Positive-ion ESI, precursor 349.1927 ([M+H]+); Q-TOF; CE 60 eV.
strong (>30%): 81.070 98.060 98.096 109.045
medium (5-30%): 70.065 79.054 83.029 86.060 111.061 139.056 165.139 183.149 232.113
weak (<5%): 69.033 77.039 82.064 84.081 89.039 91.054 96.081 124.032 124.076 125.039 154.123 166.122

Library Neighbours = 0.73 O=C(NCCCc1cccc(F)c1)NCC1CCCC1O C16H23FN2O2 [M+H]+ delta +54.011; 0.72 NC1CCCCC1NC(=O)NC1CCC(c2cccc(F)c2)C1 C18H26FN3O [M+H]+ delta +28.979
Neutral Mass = 348.1849
Candidate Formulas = C10H27F2N6O3P (+1.1 ppm), C19H25FN2O3 (+1.4 ppm), C22H24N2O2 (+4.7 ppm), C19H25F5 (-6.4 ppm); 40 CHNOPSFCl formulas within 10 ppm
Formula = C19H25FN2O3
Precursor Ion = C19H26FN2O3+
Rdbe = 8
Groups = amide, lactam, methoxy, benzene ring, piperidine, aryl fluoride
Smiles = COc1ccc(F)cc1CC(=O)N1CCCCC1CN1CCCC1=O
Name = 1-({1-[2-(5-fluoro-2-methoxyphenyl)acetyl]piperidin-2-yl}methyl)pyrrolidin-2-one
